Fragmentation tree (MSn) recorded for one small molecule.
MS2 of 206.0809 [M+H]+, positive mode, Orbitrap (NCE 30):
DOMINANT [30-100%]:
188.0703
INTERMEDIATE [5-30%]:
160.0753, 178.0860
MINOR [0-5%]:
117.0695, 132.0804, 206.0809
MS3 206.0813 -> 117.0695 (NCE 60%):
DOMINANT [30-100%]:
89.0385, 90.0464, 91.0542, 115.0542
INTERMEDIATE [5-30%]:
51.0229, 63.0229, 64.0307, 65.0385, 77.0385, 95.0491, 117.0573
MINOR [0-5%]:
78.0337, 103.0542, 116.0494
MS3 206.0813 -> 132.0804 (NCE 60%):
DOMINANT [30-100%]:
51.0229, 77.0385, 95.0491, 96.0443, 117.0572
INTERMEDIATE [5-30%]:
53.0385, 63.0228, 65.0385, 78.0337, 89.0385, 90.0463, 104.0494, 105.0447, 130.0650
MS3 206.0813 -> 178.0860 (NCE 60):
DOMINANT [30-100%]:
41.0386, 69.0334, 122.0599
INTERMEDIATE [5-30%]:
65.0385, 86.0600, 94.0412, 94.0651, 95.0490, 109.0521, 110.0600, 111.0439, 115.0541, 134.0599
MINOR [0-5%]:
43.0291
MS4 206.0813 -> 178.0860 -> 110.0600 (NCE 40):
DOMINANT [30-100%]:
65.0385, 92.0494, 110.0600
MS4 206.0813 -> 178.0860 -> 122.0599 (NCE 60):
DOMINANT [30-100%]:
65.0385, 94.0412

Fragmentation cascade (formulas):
C11H12NO3+ -(C2H3NO3)-> C9H9+
C11H12NO3+ -(C2H2O3)-> C9H10N+
C11H12NO3+ -(CO)-> C10H12NO2+ -(C4H4O)-> C6H8NO+
C11H12NO3+ -(CO)-> C10H12NO2+ -(C3H4O)-> C7H8NO+
{"formula": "C11H11NO3", "smiles": "O=C(O)c1cccc(N2CCCC2=O)c1", "name": "3-(2-oxopyrrolidin-1-yl)benzoic acid"}
